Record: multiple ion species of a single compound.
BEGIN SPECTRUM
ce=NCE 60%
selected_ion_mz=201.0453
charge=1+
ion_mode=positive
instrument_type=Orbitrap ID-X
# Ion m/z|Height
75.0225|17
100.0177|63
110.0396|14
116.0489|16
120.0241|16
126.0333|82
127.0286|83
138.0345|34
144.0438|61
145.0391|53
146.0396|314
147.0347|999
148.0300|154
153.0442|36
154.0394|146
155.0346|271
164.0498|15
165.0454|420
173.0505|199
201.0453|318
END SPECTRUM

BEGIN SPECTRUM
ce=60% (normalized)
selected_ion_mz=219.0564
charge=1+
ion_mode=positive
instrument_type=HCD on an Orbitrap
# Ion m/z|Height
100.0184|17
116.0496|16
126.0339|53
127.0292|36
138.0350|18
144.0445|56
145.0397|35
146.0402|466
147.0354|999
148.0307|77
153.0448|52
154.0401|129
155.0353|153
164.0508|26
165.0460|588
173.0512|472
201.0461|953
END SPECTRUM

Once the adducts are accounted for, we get 218.0486 from 201.0453 as [M+H-H2O]+, 218.0491 from 219.0564 as [M+H]+.
What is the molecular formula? C11H7FN2O2. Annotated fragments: from the [M+H]+ precursor, 201.0461 C11H6FN2O+; 173.0512 C10H6FN2+; 153.0448 C10H5N2+. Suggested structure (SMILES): O=C(O)c1c(F)cccc1-c1ncccn1.
